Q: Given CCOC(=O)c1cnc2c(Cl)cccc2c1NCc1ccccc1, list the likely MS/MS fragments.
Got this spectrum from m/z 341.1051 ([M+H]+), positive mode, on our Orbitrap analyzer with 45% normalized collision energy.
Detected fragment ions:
above 30% of base peak: 91.054 [C7H7+]
5-30%: 295.063 [C17H12ClN2O+]; 313.074 [C17H14ClN2O2+]
below 5%: 205.016 [C10H6ClN2O+]; 269.084 [C16H14ClN2+]; 341.104
